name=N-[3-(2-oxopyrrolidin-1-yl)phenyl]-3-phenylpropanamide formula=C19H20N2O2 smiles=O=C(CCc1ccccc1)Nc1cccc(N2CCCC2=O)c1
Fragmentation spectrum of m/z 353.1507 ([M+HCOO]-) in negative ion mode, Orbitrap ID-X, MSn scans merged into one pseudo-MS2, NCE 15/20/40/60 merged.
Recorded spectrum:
mz: 41.9984,44.9976,90.0349,91.0302,92.0506,131.0504,147.0928,157.0770,173.0720,175.0875,215.0824,262.1237,307.1453
Relative intensity: 23,23,3,4,3,6,6,6,2,100,6,2,43
